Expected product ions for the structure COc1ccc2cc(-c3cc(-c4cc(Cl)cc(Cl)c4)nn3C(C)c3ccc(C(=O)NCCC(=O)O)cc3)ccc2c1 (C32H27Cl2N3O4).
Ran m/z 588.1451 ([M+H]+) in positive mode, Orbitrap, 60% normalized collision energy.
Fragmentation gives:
# S (> 30 %)
131.0490 [C9H7O+]
# M (5–30 %)
121.0647 105.0697 [C8H9+] 103.0541 [C8H7+] 98.0234 [C4H4NO2+] 70.0285 [C3H4NO+]
# W (≤ 5 %)
369.0568 354.0328 326.0382 220.0975 [C12H14NO3+] 192.1021 [C11H14NO2+] 183.0682 171.0806 160.0757 [C10H10NO+] 116.0340 [C4H6NO3+]
